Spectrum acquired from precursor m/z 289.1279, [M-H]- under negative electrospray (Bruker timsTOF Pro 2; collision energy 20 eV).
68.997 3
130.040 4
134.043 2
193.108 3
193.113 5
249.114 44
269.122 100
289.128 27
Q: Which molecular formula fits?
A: C12H17F3N4O
Q: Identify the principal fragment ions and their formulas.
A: 269.122 C12H15F2N4O-, 249.114 C12H14FN4O-, 193.108 C9H13N4O-, 130.040 C7H4N3-, 68.997 CF3-
Q: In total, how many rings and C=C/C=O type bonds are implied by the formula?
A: 5
Q: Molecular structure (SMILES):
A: C1CC(C(F)(F)F)Cn2c1nnc2CNC(=O)C(C)C
